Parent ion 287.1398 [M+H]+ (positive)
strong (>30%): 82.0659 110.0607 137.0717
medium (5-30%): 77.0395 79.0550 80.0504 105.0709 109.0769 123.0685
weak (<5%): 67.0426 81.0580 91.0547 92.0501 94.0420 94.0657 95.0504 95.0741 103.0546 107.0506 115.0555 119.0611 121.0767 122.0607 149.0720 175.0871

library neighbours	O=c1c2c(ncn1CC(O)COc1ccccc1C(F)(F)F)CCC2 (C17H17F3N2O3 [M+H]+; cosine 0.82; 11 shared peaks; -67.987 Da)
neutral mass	286.1317
formula	C16H18N2O3
precursor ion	C16H19N2O3+
smiles	O=c1c2c(ncn1CC(O)COc1ccccc1)CCC2
instrument	Bruker timsTOF Pro 2
collision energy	60 eV
ccs	163.9
